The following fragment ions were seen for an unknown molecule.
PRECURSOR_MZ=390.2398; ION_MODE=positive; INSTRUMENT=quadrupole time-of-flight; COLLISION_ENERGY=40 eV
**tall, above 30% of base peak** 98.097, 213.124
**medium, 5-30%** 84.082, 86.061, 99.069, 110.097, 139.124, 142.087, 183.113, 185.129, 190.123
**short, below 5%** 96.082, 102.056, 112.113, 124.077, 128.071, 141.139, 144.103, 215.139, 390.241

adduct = [M+H]+
neutral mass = 389.2315
precursor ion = C21H32N3O4+
fragments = 213.124 C10H17N2O3+; 185.129 C9H17N2O2+; 142.087 C7H12NO2+; 98.097 C6H12N+; 84.082 C5H10N+
formula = C21H31N3O4
rdbe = 8
groups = carboxylic acid, lactam, tertiary amine, benzene ring, morpholine
smiles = CN(CC1OCCN(C)C1c1ccccc1)C1CCCCN(CC(=O)O)C1=O
